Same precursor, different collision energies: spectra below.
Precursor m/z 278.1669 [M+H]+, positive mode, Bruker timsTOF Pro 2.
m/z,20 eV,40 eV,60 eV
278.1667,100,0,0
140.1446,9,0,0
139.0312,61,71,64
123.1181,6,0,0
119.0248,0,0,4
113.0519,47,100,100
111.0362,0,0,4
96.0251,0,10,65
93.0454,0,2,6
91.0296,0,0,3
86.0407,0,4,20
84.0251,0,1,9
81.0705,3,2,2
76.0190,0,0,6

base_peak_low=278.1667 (C15H21FN3O+); base_peak_high=113.0519 (C5H6FN2+)
1. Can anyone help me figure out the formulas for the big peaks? 139.0312 C6H4FN2O+; 113.0519 C5H6FN2+; 96.0251 C5H3FN+
2. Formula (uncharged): C15H20FN3O
3. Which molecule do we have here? rac-1-[(1R,3S)-3-cyclopropylcyclohexyl]-3-(5-fluoropyridin-3-yl)urea
4. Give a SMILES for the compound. O=C(Nc1cncc(F)c1)NC1CCCC(C2CC2)C1
